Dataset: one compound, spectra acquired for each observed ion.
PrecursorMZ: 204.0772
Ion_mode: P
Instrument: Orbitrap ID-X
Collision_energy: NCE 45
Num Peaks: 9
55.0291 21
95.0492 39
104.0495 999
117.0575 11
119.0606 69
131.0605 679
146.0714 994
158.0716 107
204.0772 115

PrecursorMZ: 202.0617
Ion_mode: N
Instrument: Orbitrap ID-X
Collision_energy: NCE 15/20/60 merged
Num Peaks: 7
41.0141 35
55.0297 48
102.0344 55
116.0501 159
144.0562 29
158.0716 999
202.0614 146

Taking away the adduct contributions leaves 203.0699 from 204.0772 as [M+H]+, 203.0690 from 202.0617 as [M-H]-.
{"formula": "C10H9N3O2", "fragments": "from the [M-H]- precursor, 158.0716 C9H8N3-", "smiles": "O=C(O)Cn1cnc(-c2ccccc2)n1"}
